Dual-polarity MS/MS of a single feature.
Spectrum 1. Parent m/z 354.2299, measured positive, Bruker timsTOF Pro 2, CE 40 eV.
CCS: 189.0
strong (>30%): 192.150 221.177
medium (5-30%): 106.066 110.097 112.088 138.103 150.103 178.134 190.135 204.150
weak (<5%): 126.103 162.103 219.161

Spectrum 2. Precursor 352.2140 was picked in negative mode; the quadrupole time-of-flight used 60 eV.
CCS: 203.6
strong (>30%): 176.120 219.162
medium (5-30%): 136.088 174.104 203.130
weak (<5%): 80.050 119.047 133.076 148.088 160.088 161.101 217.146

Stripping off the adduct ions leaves 353.2226 from 354.2299 as [M+H]+, 353.2213 from 352.2140 as [M-H]-.
Question: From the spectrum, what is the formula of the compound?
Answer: C20H27N5O
Question: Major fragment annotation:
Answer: from the [M+H]+ precursor, 221.177 C12H21N4+; 192.150 C11H18N3+; 190.135 C11H16N3+; 150.103 C8H12N3+; 112.088 C5H10N3+
Question: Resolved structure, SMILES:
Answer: CC(C)c1n[nH]c(C2CN(C(=O)c3[nH]ccc3C3CC3)CC2C2CC2)n1
